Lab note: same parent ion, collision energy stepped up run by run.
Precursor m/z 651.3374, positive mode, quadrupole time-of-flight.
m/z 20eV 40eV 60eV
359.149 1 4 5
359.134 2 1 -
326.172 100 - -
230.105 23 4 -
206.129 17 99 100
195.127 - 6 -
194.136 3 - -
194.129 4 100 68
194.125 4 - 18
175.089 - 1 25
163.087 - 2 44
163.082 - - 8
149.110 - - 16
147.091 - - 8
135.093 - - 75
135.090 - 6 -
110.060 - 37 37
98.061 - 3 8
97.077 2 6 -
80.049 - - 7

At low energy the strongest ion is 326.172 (C16H20N7O+), but at high energy 206.129 (C11H16N3O+) outgrows it.
Q: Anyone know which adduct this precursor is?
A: [2M+H]+
Q: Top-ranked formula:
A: C16H19N7O
Q: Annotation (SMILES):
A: Cc1c(C2C(CNc3cnc(C#N)cn3)CC(=O)N2C)cnn1C
